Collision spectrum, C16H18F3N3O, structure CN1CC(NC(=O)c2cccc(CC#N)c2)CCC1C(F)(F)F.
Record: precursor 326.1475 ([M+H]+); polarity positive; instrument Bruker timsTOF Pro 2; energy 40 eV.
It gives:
(112.0376 2)(C3H5F3N+)  (116.0500 5)(C8H6N+)  (138.0531 5)(C5H7F3N+)  (144.0457 14)(C9H6NO+)  (166.0844 100)(C7H11F3N+)
